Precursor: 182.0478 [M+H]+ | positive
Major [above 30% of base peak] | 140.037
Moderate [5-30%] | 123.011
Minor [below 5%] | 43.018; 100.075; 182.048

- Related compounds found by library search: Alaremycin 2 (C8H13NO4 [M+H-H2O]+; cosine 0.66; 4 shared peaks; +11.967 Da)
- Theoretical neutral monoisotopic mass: 181.0409
- What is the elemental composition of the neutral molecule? C5H11NO4S
- From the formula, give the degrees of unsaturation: 1
- Inferred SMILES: CC(=O)NCCCS(=O)(=O)O
- Name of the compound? Acamprosate
- Instrument: Orbitrap ID-X
- Energy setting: NCE 20
